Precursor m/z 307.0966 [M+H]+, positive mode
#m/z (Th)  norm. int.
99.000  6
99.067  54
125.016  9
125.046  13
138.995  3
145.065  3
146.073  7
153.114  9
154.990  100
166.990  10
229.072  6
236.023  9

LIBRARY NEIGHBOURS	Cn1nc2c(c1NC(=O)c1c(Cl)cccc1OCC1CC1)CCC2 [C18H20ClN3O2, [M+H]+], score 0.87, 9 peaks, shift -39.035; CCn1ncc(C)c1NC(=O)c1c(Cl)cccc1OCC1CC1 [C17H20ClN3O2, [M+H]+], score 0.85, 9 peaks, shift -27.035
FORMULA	C14H15ClN4O2
PRECURSOR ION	C14H16ClN4O2+
DIAGNOSTIC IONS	125.016 = chlorobenzyl
SMILES	c1(Cl)cccc(OCC2CC2)c1C(=O)Nc1nncn1C
NAME	2-chloro-6-(cyclopropylmethoxy)-N-(4-methyl-4H-1,2,4-triazol-3-yl)benzamide
INSTRUMENT	Bruker timsTOF Pro 2
COLLISION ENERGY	40 eV
